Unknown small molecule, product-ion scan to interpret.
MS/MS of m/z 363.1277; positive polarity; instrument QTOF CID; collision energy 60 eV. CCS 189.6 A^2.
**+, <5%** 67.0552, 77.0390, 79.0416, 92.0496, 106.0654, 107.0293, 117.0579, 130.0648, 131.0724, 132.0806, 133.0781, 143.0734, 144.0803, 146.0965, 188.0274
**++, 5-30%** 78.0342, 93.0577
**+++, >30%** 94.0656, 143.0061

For [M+H]+ the neutral molecule weighs 363.1277 - 1.0073 = 362.1204.
formula_candidates=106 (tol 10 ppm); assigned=C19H20ClFN2O2; error=+1.9 ppm; rdbe=10
How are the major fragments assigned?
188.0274 C8H8ClFNO+, loss of C11H13NO
146.0965 C10H12N+, loss of C9H9ClFNO2
143.0061 C7H5ClF+, loss of C12H16N2O2
132.0806 C9H10N+, loss of C10H11ClFNO2
94.0656 C6H8N+, loss of C13H13ClFNO2
93.0577 C6H7N+, loss of C13H14ClFNO2
78.0342 C5H4N+, loss of C14H17ClFNO2
Which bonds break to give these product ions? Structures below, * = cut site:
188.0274 *N(*)C(=O)Cc1c(F)cccc1Cl
143.0061 *Cc1c(F)cccc1Cl
94.0656 *Cc1ccncc1
93.0577 *Cc1ccncc1
Structure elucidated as c1(Cl)cccc(F)c1CC(=O)N1CCC(O)(Cc2ccncc2)CC1; its formula is C19H20ClFN2O2.
